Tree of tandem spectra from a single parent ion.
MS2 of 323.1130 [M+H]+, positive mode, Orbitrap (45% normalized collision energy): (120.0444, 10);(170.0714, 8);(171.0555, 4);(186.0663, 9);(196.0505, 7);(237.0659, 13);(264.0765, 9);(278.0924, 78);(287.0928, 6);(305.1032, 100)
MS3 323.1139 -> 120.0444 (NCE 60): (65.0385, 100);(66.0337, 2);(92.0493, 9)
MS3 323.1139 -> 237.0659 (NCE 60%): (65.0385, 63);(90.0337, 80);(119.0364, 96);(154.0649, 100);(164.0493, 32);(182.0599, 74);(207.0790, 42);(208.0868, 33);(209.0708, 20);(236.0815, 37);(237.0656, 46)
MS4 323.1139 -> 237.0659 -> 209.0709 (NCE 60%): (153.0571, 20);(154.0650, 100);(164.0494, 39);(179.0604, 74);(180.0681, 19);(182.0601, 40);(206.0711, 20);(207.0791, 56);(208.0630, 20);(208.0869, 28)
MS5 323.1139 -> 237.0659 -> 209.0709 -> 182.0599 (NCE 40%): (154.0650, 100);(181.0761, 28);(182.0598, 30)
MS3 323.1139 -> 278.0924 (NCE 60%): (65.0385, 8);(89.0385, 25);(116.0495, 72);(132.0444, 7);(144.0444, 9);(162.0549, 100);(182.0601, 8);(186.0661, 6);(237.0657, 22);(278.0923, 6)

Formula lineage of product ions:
C17H15N4O3+ -(C10H9N3O2)-> C7H6NO+
C17H15N4O3+ -(CH3NO)-> C16H12N3O2+
formula: C17H14N4O3
name: 4-anilinopyrimidine 8c
smiles: O=C(O)c1ccccc1Nc1ccnc(Nc2cccc(O)c2)n1
